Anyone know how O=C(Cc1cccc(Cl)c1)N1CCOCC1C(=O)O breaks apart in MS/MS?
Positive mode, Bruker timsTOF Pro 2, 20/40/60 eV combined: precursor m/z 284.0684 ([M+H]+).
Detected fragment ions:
tall [30-100%]: 86.0601, 125.0155, 132.0659. medium [5-30%]: 89.0387, 98.9999, 238.0635. short [0-5%]: 284.0687.
